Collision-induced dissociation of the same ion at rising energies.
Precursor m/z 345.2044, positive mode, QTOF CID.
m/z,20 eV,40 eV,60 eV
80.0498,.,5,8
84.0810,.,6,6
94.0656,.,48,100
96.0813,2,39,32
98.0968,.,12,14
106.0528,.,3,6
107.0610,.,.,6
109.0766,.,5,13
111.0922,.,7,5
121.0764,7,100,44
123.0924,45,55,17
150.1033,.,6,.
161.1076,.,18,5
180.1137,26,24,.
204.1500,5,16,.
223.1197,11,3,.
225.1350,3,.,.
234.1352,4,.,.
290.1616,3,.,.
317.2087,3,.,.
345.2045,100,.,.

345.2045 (C17H25N6O2+) is most intense at low collision energy but is overtaken by 94.0656 (C6H8N+) at high collision energy.
Adduct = [M+H]+
Fragments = 223.1197 C10H15N4O2+; 204.1500 C12H18N3+; 180.1137 C9H14N3O+; 161.1076 C10H13N2+; 123.0924 C7H11N2+; 121.0764 C7H9N2+; 109.0766 C6H9N2+; 98.0968 C6H12N+
Formula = C17H24N6O2
Smiles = CCc1ncc(CNC2CCCCN(Cc3nc(C)no3)C2=O)cn1
